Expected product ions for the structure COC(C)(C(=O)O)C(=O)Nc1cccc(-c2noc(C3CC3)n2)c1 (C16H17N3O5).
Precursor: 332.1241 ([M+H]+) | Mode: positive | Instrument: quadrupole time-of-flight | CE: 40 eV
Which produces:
69.0338 / 30 C4H5O+; 103.0397 / 38 C4H7O3+; 143.0607 / 18 C9H7N2+; 158.0716 / 20 C9H8N3+; 162.0670 / 35 C8H8N3O+; 171.0559 / 22 C10H7N2O+; 186.0672 / 89 C10H8N3O+; 187.0517 / 40; 202.0984 / 55 C11H12N3O+; 220.1093 / 24 C11H14N3O2+; 226.0980 / 50 C13H12N3O+; 254.0935 / 100 C14H12N3O2+
Collision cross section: 184.8
